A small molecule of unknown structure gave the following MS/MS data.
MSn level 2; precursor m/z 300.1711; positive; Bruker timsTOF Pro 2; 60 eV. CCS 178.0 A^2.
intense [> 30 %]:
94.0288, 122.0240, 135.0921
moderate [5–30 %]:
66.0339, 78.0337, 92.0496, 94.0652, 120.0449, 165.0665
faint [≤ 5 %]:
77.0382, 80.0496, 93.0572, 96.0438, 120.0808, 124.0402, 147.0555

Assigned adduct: [M+H]+. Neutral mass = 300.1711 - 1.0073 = 299.1638 Da.
Taking C17H21N3O2 from the 23 candidates at 10 ppm (+1.5 ppm error, RDBE 9).
So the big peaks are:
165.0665 C8H9N2O2+, loss of C9H13N
135.0921 C8H11N2+, loss of C9H11NO2
122.0240 C6H4NO2+, loss of C11H18N2
120.0449 C7H6NO+, loss of C10H16N2O
94.0652 C6H8N+, loss of C11H14N2O2
94.0288 C5H4NO+, loss of C12H18N2O
78.0337 C5H4N+, loss of C12H18N2O2
Bond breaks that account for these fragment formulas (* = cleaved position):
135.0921 *N1CCn2cccc2C1C
122.0240 *Oc1ccc(C(*)=O)cn1
94.0288 *Oc1ccc(*)cn1
Identified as CC(C)Oc1ccc(C(=O)N2CCn3cccc3C2C)cn1 (molecular formula C17H21N3O2).
